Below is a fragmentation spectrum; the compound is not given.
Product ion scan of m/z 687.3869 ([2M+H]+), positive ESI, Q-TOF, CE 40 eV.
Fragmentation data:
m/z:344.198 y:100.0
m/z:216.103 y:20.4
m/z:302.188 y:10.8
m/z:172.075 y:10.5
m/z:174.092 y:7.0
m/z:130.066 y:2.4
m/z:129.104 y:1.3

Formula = C19H25N3O3
Smiles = C(CC(=O)N1CC(=O)NCC1(C)C)C1CN(C(C)=O)c2ccccc21
